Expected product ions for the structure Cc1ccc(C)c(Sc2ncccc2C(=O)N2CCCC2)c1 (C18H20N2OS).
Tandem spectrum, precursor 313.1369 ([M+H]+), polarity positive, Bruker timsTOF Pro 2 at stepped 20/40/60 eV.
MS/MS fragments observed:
strong (>30%): 242.0640 [C14H12NOS+] 207.0598 [C10H11N2OS+] 313.1374 [C18H21N2OS+]
medium (5-30%): 165.0125 [C7H5N2OS+] 198.0381 [C12H8NS+] 138.0015 [C6H4NOS+] 199.0455 [C12H9NS+] 227.0409 [C13H9NOS+] 214.0694 [C13H12NS+] 110.0065 [C5H4NS+] 210.0920
weak (<5%): 213.0613 [C13H11NS+]
Ion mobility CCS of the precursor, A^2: 175.2
